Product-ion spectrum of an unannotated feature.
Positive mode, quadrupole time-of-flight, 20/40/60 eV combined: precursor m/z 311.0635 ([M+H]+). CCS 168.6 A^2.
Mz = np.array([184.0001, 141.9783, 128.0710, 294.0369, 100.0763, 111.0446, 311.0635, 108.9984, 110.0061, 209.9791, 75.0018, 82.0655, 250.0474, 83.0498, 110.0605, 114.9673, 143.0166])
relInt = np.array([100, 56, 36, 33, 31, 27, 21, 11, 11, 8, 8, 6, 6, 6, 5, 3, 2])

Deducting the [M+H]+ adduct from the precursor gives 311.0635 - 1.0073 = 310.0562 Da.
Neutral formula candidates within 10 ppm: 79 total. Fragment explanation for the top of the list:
C12H14N4O2S2 +1.3 ppm, 98%
C8H10F3N6O2P +2.4 ppm, 90%
C9H15FN4O3S2 -2.4 ppm, 86%
C11H16ClFN2O3S +2.6 ppm, 81%
C10H16FN2O4PS +3.2 ppm, 81%
The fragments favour C12H14N4O2S2 (+1.3 ppm; RDBE 8).
Breaking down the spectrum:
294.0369 C12H12N3O2S2+, loss of ammonia (H3N)
184.0001 C6H6N3S2+, loss of C6H9NO2
128.0710 C6H10NO2+, loss of C6H5N3S2
111.0446 C6H7O2+, loss of C6H8N4S2
100.0763 C5H10NO+, loss of C7H5N3OS2
Annotation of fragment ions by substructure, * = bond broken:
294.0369 *C(=O)CCCCC(=O)Nc1nc(-c2cccs2)ns1
184.0001 *Nc1nc(-c2cccs2)ns1
128.0710 *C(=O)CCCCC(N)=O
111.0446 *C(=O)CCCCC(*)=O
Verdict: s1nc(-c2cccs2)nc1NC(=O)CCCCC(N)=O (formula C12H14N4O2S2).
